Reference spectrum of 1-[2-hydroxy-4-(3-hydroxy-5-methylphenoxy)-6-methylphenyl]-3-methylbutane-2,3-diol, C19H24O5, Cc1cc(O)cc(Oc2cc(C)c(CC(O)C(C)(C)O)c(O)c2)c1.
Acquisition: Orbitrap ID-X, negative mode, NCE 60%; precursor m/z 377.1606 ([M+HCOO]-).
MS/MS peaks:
44.998 [177]
79.055 [52]
81.034 [41]
87.045 [41]
105.034 [46]
122.037 [309]
123.045 [1000]
135.045 [37]
137.061 [384]
147.045 [44]
161.061 [40]
184.089 [33]
186.068 [36]
199.112 [33]
201.091 [99]
243.102 [559]
